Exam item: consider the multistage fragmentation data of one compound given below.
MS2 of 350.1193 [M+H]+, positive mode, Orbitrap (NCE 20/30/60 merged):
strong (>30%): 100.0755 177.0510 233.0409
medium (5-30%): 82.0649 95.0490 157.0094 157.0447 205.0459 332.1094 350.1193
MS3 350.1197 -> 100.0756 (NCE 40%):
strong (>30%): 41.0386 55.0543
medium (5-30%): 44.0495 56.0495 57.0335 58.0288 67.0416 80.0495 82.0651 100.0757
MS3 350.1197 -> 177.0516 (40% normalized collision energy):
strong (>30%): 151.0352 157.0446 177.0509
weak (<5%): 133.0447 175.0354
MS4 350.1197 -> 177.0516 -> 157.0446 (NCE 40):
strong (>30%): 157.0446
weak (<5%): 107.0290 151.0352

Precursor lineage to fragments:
C18H18F2NO4+ -(C13H8F2O3)-> C5H10NO+
C18H18F2NO4+ -(C7H11NO4)-> C11H7F2+ -(FH)-> C11H6F+
{"formula": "C18H17F2NO4", "smiles": "O=C(c1cc(F)c(Oc2ccccc2)c(F)c1)N1CC(O)CC1CO"}
